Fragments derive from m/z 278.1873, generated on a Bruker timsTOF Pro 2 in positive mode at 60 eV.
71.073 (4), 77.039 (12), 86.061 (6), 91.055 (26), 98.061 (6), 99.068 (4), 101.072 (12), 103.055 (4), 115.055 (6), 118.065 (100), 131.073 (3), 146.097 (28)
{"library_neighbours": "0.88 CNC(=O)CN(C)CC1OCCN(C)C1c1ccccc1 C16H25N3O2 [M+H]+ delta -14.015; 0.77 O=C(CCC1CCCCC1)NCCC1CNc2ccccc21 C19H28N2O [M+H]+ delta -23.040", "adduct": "[M+H]+", "candidate_formulas": "C13H28NO3P (-2.4 ppm), C15H23N3O2 (+3.6 ppm), C10H21F2N7 (-9.5 ppm); 9 CHNOPSFCl formulas within 10 ppm", "formula": "C15H23N3O2", "fragments": "146.097 C10H12N+; 118.065 C8H8N+; 101.072 C4H9N2O+; 91.055 C7H7+; 77.039 C6H5+", "groups": "amide, tertiary amine, benzene ring, morpholine", "smiles": "CN(CC(N)=O)CC1OCCN(C)C1c1ccccc1", "name": "2-[methyl({[(2S,3S)-4-methyl-3-phenylmorpholin-2-yl]methyl})amino]acetamide"}
